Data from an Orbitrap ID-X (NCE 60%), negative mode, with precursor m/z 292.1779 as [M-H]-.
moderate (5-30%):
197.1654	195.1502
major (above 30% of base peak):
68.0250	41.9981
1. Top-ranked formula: C14H23N5O2
2. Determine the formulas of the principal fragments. 195.1502 C11H19N2O-; 68.0250 C2H2N3-; 41.9981 CNO-
3. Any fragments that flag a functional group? 41.9981 = cyanate
4. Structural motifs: amide; piperidine
5. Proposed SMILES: [nH]1ncc(C(=O)N2CCC(C(=O)NC(C)C(C)C)CC2)n1
